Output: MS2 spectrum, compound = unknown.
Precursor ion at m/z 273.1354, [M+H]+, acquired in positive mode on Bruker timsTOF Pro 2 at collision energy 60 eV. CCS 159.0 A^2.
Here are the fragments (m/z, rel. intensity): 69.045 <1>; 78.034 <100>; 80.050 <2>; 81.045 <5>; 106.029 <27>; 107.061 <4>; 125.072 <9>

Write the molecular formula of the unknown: C14H16N4O2. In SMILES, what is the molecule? C1CN(C(=O)c2cccnc2)CC(Cn2cccn2)O1.
